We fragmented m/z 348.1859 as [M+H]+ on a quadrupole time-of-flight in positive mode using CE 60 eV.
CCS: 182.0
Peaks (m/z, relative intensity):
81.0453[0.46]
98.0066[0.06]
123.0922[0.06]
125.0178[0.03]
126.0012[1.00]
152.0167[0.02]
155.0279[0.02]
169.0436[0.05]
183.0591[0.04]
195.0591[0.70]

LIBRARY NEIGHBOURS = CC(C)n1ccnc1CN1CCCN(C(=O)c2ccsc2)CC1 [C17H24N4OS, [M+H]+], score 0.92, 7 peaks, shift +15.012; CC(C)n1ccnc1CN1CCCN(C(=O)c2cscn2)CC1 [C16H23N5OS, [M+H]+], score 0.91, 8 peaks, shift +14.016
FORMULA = C17H25N5OS
FRAGMENTS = 195.0591 C9H11N2OS+, 126.0012 C5H4NOS+, 123.0922 C7H11N2+, 98.0066 C4H4NS+, 81.0453 C4H5N2+
SMILES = Cc1nc(C(=O)N2CCCN(Cc3nccn3C(C)C)CC2)cs1
